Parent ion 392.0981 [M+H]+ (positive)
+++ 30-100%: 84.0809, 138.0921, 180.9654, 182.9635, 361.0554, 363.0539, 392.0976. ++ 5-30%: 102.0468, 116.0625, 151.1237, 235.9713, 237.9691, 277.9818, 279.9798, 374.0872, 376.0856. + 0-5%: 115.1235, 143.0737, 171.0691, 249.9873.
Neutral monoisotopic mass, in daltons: 391.0895. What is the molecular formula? C18H22BrN3O2. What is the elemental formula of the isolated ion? C18H23BrN3O2+. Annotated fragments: 374.0872 C18H21BrN3O+; 361.0554 C17H18BrN2O2+; 277.9818 C12H9BrNO2+; 235.9713 C10H7BrNO+; 151.1237 C9H15N2+; 138.0921 C8H12NO+; 84.0809 C5H10N+. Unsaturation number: 9. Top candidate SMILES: CNCC1CCCN1C(=O)CCc1ncc(-c2ccccc2Br)o1. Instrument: Bruker timsTOF Pro 2. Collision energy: 20/40/60 eV combined. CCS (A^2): 181.9.
